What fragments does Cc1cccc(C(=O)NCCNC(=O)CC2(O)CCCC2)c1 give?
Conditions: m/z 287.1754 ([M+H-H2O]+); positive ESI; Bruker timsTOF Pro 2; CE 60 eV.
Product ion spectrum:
91.055; 999 | 119.050; 231 | 65.039; 61 |
81.070; 44 | 79.055; 29 | 77.040; 22
Ion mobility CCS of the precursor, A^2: 181.1
